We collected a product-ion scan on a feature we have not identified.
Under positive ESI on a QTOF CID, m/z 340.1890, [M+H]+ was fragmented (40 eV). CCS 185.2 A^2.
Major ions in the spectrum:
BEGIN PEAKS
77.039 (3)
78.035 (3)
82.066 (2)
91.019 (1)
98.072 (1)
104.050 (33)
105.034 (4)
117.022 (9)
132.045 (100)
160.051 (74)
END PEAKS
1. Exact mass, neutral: 339.1808
2. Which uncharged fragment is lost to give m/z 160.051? C9H16N4
3. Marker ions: 105.034 = benzoyl, 77.039 = phenyl
4. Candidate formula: C17H21N7O
5. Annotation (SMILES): CCn1cnnc1C1CCN(C(=O)c2ccc3c(c2)nnn3C)CC1
